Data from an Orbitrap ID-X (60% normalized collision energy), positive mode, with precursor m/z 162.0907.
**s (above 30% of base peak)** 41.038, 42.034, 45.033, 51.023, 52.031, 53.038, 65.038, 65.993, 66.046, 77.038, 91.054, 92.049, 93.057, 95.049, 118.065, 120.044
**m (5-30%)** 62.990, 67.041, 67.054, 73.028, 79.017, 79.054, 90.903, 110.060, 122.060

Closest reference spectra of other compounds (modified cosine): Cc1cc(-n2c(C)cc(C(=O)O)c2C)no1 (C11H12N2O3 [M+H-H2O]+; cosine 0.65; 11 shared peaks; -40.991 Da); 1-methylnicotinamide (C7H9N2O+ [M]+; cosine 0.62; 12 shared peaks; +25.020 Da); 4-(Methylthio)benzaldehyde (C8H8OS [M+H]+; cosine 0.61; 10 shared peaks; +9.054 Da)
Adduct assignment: [M+H-H2O]+
Candidate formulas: C5H14ClN5 (+1.2 ppm), C10H13NO2 (-3.6 ppm)
From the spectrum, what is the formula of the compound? C10H13NO2
What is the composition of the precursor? C10H12NO+
What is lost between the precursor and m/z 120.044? C3H6
SMILES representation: Cc1cc(C(=O)O)c(C)n1C1CC1
